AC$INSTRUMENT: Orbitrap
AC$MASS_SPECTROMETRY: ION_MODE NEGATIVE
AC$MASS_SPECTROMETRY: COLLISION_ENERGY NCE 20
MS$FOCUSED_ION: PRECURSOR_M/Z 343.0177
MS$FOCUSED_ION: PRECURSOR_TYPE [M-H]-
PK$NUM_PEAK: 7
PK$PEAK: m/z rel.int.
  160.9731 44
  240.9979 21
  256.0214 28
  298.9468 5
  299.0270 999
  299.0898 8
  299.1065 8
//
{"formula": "C11H12N4O5S2", "smiles": "Cc1cc(S(=O)(=O)Nc2cnn(CC(N)=O)c2)sc1C(=O)O"}
